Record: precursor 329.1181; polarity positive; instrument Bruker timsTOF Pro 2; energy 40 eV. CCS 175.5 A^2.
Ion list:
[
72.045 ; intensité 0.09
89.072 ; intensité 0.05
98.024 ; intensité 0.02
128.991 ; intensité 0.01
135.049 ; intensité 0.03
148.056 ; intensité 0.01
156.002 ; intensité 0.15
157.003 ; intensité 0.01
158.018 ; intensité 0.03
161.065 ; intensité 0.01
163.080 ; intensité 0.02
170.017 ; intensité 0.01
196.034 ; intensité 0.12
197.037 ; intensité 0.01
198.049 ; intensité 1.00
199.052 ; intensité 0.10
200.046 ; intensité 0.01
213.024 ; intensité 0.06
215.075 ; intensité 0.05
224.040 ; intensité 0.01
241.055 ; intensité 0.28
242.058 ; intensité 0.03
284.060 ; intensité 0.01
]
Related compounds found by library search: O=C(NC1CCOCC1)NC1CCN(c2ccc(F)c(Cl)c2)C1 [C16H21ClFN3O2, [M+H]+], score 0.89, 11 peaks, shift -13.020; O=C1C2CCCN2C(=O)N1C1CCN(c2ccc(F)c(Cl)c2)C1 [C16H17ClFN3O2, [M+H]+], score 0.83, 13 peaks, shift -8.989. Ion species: [M+H]+. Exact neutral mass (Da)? 328.1102. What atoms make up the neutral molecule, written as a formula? C14H18ClFN4O2. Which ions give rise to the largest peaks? 241.055 C11H11ClFN2O+; 198.049 C10H10ClFN+; 196.034 C10H8ClFN+; 156.002 C7H4ClFN+; 72.045 C3H6NO+. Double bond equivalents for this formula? 7. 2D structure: NC(=O)CCNC(=O)NC1CCN(c2ccc(F)c(Cl)c2)C1.
